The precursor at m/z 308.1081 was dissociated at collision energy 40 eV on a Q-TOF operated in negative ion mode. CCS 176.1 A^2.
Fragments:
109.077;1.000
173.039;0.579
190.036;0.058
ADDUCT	[M-H]-
PRECURSOR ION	C14H18N3O3S-
FORMULA	C14H19N3O3S
RDBE	7
GROUPS	alcohol, aniline nitrogen, sulfonamide, benzene ring, imidazole
SMILES	Cc1ccc(CO)cc1NS(=O)(=O)c1cn(C(C)C)cn1
